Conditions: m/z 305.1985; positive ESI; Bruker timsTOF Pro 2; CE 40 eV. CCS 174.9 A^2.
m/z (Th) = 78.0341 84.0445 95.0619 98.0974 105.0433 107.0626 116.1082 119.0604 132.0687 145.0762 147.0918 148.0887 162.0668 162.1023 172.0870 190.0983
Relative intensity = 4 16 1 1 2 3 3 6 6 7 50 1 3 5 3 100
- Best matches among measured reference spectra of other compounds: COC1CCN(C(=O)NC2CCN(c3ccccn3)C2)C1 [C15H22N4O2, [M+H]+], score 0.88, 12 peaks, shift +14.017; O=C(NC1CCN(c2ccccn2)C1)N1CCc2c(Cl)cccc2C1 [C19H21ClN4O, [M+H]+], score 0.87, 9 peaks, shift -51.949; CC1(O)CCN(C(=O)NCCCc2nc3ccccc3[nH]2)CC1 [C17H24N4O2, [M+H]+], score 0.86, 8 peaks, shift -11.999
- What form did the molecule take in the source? [M+H]+
- Formulas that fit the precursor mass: C13H25FN4O3 (+0.5 ppm), C16H24N4O2 (+4.3 ppm), C9H21FN10O (+9.3 ppm); 14 CHNOPSFCl formulas within 10 ppm
- Formula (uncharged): C16H24N4O2
- What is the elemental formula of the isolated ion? C16H25N4O2+
- Annotated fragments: 190.0983 C10H12N3O+; 147.0918 C9H11N2+; 84.0445 C4H6NO+
- Which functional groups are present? urea, pyridine, morpholine, pyrrolidine
- Please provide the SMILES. CC1CN(C(=O)NC2CCN(c3ccccn3)C2)C(C)CO1
